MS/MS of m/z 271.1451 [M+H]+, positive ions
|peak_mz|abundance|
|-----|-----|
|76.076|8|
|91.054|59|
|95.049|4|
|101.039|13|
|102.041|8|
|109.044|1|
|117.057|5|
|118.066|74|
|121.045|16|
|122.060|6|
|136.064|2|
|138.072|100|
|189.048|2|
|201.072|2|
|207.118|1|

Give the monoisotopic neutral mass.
270.1380
Identify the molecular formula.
C13H19FN2O3
Top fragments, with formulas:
138.072 C8H9FN+, 121.045 C8H6F+, 101.039 C8H5+, 91.054 C7H7+, 76.076 C3H10NO+
Predicted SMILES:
COC(CNC(=O)NC(C)CO)c1ccc(F)cc1
Compound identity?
1-[2-(4-fluorophenyl)-2-methoxyethyl]-3-(1-hydroxypropan-2-yl)urea
Instrument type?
Bruker timsTOF Pro 2
Which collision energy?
40 eV
Collision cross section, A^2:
160.8
